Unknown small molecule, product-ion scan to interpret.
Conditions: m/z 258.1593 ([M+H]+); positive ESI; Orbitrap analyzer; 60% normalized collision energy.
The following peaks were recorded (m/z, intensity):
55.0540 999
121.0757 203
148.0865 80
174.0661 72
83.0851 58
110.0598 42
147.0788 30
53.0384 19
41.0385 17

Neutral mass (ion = [M+H]+): 258.1593 - 1.0073 = 257.1520 Da.
With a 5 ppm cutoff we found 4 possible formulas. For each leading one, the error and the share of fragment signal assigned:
C10H19F4N3 +2.0 ppm, 71%
C8H16FN9 +2.9 ppm, 93%
C15H19N3O -3.1 ppm, 100%
C7H21ClFN7 -4.2 ppm, 5%
m/z 174.0661 fits C9H8N3O+ from C15H19N3O but has no sub-formula in C8H16FN9.
Scoring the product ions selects C15H19N3O (mass error -3.1 ppm, RDBE 8).
Working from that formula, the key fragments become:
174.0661 C9H8N3O+, loss of C6H12
148.0865 C8H10N3+, loss of C7H10O
110.0598 C6H8NO+, loss of C9H12N2
83.0851 C6H11+, loss of C9H9N3O
55.0540 C4H7+, loss of C11H13N3O
The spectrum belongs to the C15H19N3O compound Cc1cccn2c(NC(=O)C(C)C3CCC3)cnc12.
